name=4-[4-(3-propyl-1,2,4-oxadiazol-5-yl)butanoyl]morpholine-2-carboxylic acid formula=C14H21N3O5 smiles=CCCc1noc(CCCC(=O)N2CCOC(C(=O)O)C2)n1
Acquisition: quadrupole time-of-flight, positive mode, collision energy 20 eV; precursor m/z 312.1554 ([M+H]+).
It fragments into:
| m/z | rel. int. |
|---|---|
| 85.0768 | 3 |
| 86.0607 | 7 |
| 111.0559 | 2 |
| 132.0662 | 10 |
| 139.0511 | 27 |
| 139.0878 | 2 |
| 153.1032 | 2 |
| 181.0979 | 100 |
| 200.0924 | 3 |
| 228.0875 | 4 |
| 266.1503 | 2 |
| 312.1556 | 59 |
